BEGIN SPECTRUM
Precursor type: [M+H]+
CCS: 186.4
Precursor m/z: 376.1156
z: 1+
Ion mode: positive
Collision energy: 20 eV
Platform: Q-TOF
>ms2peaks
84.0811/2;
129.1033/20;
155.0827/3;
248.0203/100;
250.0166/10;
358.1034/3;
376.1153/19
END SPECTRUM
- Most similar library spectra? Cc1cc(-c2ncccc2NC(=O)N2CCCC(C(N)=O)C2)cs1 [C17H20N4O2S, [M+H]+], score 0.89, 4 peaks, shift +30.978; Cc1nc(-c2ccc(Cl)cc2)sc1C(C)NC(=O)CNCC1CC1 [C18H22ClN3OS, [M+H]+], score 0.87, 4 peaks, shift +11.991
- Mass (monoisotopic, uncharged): 375.1075
- Elemental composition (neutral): C18H21N3O2S2
- Major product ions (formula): 248.0203 C12H10NOS2+, 129.1033 C6H13N2O+
- SMILES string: s1c2c(c(C(=O)NC3CCCCNC3=O)c1-n1cccc1)CCSC2
